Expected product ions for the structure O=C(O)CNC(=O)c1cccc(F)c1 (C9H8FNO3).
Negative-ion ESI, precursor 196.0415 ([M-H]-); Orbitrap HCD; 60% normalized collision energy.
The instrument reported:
strong (>30%): 75.0236 [C6H3-] 95.0299 [C6H4F-]
weak (<5%): 49.0079 93.0342
